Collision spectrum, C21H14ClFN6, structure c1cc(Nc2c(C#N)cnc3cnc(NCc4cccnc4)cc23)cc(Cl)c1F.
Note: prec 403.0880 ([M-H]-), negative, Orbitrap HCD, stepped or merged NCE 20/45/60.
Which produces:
    248.0493; 4%
    274.0524; 5%
    275.0600; 3%
    283.0181; 9%
    310.0288; 75%
    311.0366; 17%
    403.0860; 100%
